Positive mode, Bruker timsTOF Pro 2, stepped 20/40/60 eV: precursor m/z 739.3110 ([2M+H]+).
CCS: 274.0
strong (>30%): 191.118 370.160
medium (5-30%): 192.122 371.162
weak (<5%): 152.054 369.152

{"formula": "C20H23N3O2S", "smiles": "CC(C)C(=O)Nc1ccc(NCC(=O)N2CCSc3ccccc32)cc1"}
